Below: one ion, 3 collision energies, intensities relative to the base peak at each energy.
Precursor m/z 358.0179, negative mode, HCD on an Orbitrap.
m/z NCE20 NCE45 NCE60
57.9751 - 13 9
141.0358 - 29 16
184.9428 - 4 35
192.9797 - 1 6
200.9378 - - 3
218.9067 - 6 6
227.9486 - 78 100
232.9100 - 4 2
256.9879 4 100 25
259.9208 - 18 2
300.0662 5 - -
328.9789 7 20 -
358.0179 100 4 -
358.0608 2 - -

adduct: [M-H]-
fragments: 328.9789 C12H9Cl2N3O2S-, 184.9428 C7HCl2NO-
formula: C14H15Cl2N3O2S
smiles: CCOc1c(Cl)cc(C(=O)Nc2nnc(C(C)C)s2)cc1Cl
name: 3,5-dichloro-4-ethoxy-N-(5-isopropyl-1,3,4-thiadiazol-2-yl)benzamide
